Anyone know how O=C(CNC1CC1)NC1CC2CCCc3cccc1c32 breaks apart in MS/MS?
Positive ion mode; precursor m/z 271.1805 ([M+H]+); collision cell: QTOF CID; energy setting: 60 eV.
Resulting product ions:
Major [>30%] | 115.055 [C9H7+] / 128.062 [C10H8+] / 129.071 [C10H9+] / 141.071 [C11H9+] / 142.078 [C11H10+]
Moderate [5-30%] | 91.054 [C7H7+] / 116.064 [C9H8+] / 127.055 [C10H7+] / 157.102 [C12H13+]
Minor [<5%] | 70.067 [C4H8N+] / 77.039 [C6H5+] / 154.080 [C12H10+] / 155.061 / 155.088 [C12H11+] / 167.087
Ion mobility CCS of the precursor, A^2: 174.4
